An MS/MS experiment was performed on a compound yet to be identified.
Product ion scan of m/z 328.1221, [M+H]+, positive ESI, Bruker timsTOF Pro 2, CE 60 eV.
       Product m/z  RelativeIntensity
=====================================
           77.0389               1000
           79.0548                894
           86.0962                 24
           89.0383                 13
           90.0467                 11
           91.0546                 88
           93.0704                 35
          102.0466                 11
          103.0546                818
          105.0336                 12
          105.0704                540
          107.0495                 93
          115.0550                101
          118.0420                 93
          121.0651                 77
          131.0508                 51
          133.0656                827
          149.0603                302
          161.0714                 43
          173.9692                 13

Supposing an [M+H]+ ion, M works out to 328.1221 - 1.0073 = 327.1148 Da.
Elemental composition C15H21NO5S (+2.4 ppm, RDBE 6), picked from 47 formulas within 10 ppm.
Fragment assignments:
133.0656 C9H9O+, loss of C6H13NO4S
115.0550 C9H7+, loss of C6H15NO5S
107.0495 C7H7O+, loss of C8H15NO4S
105.0704 C8H9+, loss of C7H13NO5S
103.0546 C8H7+, loss of C7H15NO5S
79.0548 C6H7+, loss of C9H15NO5S
77.0389 C6H5+, loss of C9H17NO5S; phenyl
The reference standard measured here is 2-[N-(butan-2-yl)-2-methyl-2,3-dihydro-1-benzofuran-5-sulfonamido]acetic acid, C15H21NO5S, CCC(C)N(CC(=O)O)S(=O)(=O)c1ccc2c(c1)CC(C)O2.
